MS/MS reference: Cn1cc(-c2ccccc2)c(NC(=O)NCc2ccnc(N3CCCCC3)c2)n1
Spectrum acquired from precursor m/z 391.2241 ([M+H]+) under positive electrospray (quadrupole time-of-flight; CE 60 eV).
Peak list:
STRONG [above 30% of base peak]: 162.0665 216.1135 218.1291
MEDIUM [5-30%]: 133.0401 150.0665 163.1233 174.1039 175.1233 176.1305 188.0822 190.1343 192.1502
